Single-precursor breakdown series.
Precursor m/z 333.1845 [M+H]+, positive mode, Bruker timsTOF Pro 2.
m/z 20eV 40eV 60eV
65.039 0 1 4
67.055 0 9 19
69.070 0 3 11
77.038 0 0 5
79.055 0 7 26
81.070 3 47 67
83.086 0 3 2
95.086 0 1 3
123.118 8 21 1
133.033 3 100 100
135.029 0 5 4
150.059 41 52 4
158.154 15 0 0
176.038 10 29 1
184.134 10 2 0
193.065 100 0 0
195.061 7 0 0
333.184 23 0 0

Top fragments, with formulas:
184.134 C10H18NO2+; 176.038 C6H10NO3S+; 158.154 C9H20NO+; 150.059 C5H12NO2S+; 133.033 C5H9O2S+; 123.118 C9H15+; 81.070 C6H9+; 79.055 C6H7+
Neutral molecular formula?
C15H28N2O4S
Give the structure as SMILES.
CC(CO)(NC(=O)NCC1CCS(=O)(=O)C1)C1CCCCC1
